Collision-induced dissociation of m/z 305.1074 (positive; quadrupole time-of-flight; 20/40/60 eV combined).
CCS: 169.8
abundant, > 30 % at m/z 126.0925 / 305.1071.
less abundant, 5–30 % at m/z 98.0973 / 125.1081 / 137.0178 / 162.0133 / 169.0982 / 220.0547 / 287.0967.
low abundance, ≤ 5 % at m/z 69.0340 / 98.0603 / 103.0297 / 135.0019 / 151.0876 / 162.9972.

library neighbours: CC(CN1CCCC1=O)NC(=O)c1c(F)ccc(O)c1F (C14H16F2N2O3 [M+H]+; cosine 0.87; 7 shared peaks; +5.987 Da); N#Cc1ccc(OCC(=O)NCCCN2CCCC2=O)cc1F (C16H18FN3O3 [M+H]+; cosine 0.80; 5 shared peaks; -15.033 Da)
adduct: [M+H]+
neutral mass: 304.0994
candidate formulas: C9H20O11 (-1.4 ppm), C11H23ClFO4P (-1.7 ppm), C9H11F3N8O (-2.2 ppm), C14H16N4O2S (+2.4 ppm), C8H21ClN4O4S (+9.6 ppm); 50 CHNOPSFCl formulas within 10 ppm
formula: C14H16N4O2S
smiles: CC(CN1CCCC1=O)NC(=O)c1nc2cccnc2s1
